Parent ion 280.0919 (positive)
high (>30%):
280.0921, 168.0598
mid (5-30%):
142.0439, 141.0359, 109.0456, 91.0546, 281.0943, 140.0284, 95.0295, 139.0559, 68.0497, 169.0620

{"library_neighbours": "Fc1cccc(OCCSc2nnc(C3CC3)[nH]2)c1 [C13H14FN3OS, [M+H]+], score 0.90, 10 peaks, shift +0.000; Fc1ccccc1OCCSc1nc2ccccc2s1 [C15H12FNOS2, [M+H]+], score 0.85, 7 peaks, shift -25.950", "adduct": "[M+H]+", "formula": "C13H14FN3OS", "fragments": "142.0439 C5H8N3S+; 139.0559 C8H8FO+; 109.0456 C7H6F+; 95.0295 C6H4F+; 91.0546 C7H7+", "diagnostic_ions": "109.0456 = fluorobenzyl", "groups": "thioether, benzene ring, aryl fluoride", "smiles": "Fc1ccccc1OCCSc1nnc(C2CC2)[nH]1", "name": "3-cyclopropyl-5-{[2-(2-fluorophenoxy)ethyl]sulfanyl}-4H-1,2,4-triazole", "instrument": "Bruker timsTOF Pro 2", "collision_energy": "20/40/60 eV combined", "ccs": "160.1"}
